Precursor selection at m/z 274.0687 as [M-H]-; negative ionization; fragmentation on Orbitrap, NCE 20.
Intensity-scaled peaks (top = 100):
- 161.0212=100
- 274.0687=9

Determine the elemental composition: C12H12F3NO3. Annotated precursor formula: C12H11F3NO3-. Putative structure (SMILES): O=C(O)c1cc(C(F)(F)F)ccc1N1CCOCC1.
